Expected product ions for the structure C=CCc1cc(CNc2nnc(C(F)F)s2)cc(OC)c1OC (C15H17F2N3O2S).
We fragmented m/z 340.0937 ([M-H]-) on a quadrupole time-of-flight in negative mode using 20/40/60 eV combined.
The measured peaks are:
high [over 30%]: 231.115, 270.035, 320.088 [C15H15FN3O2S-], 340.094 [C15H16F2N3O2S-]
mid [5 to 30%]: 200.059, 215.083, 238.063, 285.058 [C14H11N3O2S-]
CCS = 183.6
